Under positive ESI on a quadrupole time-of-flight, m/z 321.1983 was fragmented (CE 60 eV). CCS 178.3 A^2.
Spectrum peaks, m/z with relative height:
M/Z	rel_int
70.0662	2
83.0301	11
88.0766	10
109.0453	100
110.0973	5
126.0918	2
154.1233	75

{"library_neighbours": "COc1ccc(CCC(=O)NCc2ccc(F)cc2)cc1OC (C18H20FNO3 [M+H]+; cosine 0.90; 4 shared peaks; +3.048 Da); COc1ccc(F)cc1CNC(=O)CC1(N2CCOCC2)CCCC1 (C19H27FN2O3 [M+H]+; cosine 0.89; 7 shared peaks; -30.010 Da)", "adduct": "[M+H]+", "candidate_formulas": "C11H25FN8S (+1.0 ppm), C19H29O2P (+1.6 ppm), C16H30FO3P (-2.0 ppm), C18H25FN2O2 (+3.2 ppm), C13H28N4O3S (+8.8 ppm); 21 CHNOPSFCl formulas within 10 ppm", "formula": "C18H25FN2O2", "fragments": "154.1233 C9H16NO+, 110.0973 C7H12N+, 109.0453 C7H6F+, 88.0766 C4H10NO+", "smiles": "C1CCC(CC(=O)NCc2ccc(F)cc2)(N2CCOCC2)C1"}
